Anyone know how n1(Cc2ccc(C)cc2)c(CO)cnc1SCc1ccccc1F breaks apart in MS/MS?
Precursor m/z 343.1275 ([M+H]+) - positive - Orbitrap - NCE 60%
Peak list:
mz <- c(105.0695, 109.0444, 79.0539, 98.0597, 70.0648, 103.0538)
intensity <- c(100, 35, 5, 4, 3, 3)
assignment <- c("C8H9+", "C7H6F+", "C6H7+", NA, NA, "C8H7+")
